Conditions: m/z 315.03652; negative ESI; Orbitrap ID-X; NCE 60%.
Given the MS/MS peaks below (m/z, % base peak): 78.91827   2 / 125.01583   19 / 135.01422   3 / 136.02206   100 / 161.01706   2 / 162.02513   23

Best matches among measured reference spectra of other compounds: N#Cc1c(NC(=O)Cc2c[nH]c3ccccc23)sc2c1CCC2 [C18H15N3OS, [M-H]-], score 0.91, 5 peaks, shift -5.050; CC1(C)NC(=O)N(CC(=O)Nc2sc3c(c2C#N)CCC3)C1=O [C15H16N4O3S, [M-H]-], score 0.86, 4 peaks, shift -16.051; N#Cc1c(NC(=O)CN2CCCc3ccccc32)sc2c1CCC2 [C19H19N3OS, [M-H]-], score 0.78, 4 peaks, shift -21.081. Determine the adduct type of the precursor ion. [M-H]-. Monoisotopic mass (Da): 316.0437. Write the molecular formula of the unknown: C16H13ClN2OS. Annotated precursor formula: C16H12ClN2OS-. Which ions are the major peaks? 162.02513 C8H6N2S-; 136.02206 C7H6NS-; 135.01422 C7H5NS-; 125.01583 C7H6Cl-. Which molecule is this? 2-(4-chlorophenyl)-N-(3-cyano-5,6-dihydro-4H-cyclopenta[b]thiophen-2-yl)acetamide. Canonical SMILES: N#Cc1c(NC(=O)Cc2ccc(Cl)cc2)sc2c1CCC2.
